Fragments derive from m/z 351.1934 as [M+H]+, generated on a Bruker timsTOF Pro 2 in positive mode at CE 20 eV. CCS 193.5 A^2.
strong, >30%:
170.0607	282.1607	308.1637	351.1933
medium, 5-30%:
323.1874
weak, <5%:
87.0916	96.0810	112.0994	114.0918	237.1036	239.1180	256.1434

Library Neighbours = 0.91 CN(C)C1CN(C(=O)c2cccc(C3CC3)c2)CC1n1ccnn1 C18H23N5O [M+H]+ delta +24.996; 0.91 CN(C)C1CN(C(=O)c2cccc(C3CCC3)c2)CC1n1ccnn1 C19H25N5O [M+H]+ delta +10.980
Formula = C19H22N6O
Rdbe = 12
Smiles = CN(C)C1CN(C(=O)c2ccc(C3(C#N)CC3)cc2)CC1n1ccnn1
